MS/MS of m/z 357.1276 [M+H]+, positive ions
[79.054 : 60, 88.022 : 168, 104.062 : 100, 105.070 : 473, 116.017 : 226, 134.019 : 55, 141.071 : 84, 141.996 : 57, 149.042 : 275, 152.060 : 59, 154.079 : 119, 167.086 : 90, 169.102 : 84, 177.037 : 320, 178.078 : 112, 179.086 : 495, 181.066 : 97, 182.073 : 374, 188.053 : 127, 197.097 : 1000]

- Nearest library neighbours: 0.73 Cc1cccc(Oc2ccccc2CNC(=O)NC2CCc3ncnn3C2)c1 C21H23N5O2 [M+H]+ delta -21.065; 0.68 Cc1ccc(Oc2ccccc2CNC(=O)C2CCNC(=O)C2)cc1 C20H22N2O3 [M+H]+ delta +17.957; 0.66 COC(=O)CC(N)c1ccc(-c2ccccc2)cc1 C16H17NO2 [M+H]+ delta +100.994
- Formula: C19H20N2O3S
- Structure, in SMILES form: C(Oc1ccccc1)c1cccc(CNC(=O)CN2CSCC2=O)c1
- Which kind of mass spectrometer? Bruker timsTOF Pro 2
- Which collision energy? 40 eV
- CCS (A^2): 179.7
